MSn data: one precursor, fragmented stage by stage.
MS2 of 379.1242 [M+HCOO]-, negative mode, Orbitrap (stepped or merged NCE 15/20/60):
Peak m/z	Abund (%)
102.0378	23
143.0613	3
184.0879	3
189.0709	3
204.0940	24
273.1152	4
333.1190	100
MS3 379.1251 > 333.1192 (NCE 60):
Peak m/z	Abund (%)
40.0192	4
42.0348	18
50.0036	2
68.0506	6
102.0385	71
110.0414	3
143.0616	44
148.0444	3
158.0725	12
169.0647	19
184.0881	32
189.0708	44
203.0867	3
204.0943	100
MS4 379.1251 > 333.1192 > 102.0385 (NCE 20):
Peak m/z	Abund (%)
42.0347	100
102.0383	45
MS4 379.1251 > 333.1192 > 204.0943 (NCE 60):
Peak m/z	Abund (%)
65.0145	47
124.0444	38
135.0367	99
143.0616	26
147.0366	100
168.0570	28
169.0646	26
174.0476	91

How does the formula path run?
C17H20FN4O3S- -(CH2O2)-> C16H18FN4OS- -(C12H10FN3O)-> C4H8NS-
C17H20FN4O3S- -(CH2O2)-> C16H18FN4OS- -(C5H7NOS)-> C11H11FN3-
1. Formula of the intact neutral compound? C16H19FN4OS
2. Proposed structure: Cc1cc(C)n(-c2ccc(NC(=O)N3CCSCC3)cc2F)n1
